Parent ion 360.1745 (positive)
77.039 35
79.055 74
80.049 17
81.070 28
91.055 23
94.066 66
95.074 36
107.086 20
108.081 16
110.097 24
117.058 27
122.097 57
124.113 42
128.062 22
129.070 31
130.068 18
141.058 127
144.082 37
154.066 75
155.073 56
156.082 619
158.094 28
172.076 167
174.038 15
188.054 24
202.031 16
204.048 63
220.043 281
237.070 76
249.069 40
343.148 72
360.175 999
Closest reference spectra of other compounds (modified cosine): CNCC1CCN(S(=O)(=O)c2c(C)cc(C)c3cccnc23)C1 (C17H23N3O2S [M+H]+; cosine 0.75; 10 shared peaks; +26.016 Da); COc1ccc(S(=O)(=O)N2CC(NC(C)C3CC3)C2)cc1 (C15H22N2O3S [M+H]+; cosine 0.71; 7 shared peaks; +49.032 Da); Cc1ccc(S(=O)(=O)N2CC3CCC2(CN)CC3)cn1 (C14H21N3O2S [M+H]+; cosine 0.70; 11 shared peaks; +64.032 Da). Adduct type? [M+H]+. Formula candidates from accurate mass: C10H27FN7O2PS (+1.0 ppm), C19H25N3O2S (+1.3 ppm), C16H26FN3O3S (-1.9 ppm), C11H24ClF2N7O2 (+6.7 ppm), C16H26F5NS (-9.4 ppm); 65 CHNOPSFCl formulas within 10 ppm. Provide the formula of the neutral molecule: C19H25N3O2S. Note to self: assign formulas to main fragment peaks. 343.148 C19H23N2O2S+, 220.043 C11H10NO2S+, 204.048 C11H10NOS+, 156.082 C11H10N+, 154.066 C11H8N+, 141.058 C10H7N+, 94.066 C6H8N+, 79.055 C6H7+. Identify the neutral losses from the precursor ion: H3N (ammonia) to 343.148. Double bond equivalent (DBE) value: 9. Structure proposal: Cc1cc(C)c2cccnc2c1S(=O)(=O)N1CC(CN)CC12CCC2. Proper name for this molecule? 1-{5-[(5,7-dimethylquinolin-8-yl)sulfonyl]-5-azaspiro[3.4]octan-7-yl}methanamine. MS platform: Bruker timsTOF Pro 2. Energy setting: stepped 20/40/60 eV. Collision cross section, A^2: 180.2.
